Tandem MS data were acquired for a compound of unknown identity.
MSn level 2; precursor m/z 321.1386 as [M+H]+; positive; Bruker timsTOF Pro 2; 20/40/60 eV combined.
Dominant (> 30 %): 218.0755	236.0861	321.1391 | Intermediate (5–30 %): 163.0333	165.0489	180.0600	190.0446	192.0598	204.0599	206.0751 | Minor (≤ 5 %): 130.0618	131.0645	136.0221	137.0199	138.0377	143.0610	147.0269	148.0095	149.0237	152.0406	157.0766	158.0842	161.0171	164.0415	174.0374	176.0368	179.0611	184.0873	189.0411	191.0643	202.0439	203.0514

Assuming [M+H]+, what neutral mass results? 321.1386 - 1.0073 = 320.1313 Da.
Entry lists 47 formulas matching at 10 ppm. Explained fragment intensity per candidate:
C9H19F3N4O5 +1.8 ppm, 86%
C15H20N4O2S +2.0 ppm, 98%
C14H22ClFN2O3 +3.2 ppm, 90%
C13H22FN2O4P +3.8 ppm, 89%
The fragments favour C15H20N4O2S (+2.0 ppm; RDBE 8).
Top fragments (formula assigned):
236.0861 C11H14N3OS+, loss of C4H7NO
218.0755 C11H12N3S+, loss of C4H9NO2
204.0599 C10H10N3S+, loss of C5H11NO2
192.0598 C9H10N3S+, loss of C6H11NO2
163.0333 C8H7N2S+, loss of C7H14N2O2
Cleaved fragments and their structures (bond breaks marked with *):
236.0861 *OC1CN(c2ncnc3sc(C)c(C)c23)C1
218.0755 *C1CN(c2ncnc3sc(C)c(C)c23)C1
163.0333 *c1ncnc2sc(C)c(C)c12
Final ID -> Cc1sc2ncnc(N3CC(OC(=O)NC(C)C)C3)c2c1C | C15H20N4O2S
